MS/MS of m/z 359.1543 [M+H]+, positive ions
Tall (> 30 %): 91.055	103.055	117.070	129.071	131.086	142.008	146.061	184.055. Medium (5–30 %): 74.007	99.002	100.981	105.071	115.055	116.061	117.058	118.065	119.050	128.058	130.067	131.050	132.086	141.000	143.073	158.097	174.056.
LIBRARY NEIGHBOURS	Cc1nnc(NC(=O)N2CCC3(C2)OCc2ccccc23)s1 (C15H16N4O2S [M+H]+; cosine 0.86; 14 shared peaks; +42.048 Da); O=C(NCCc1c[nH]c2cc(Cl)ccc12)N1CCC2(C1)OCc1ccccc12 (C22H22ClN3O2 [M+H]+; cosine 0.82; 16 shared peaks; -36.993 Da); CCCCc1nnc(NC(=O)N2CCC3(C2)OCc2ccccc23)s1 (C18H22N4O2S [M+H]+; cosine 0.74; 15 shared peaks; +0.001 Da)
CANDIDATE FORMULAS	C18H22N4O2S (+1.9 ppm), C20H23ClN2O2 (+6.2 ppm), C10H21ClF2N8O2 (+7.3 ppm), C12H27ClN4O4S (+8.0 ppm), C22H24ClFO (-8.2 ppm); 78 CHNOPSFCl formulas within 10 ppm
FORMULA	C18H22N4O2S
SMILES	CC(C)Cc1nnc(NC(=O)N2CCC3(C2)OCc2ccccc23)s1
INSTRUMENT	Bruker timsTOF Pro 2
COLLISION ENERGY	60 eV
CCS	193.1
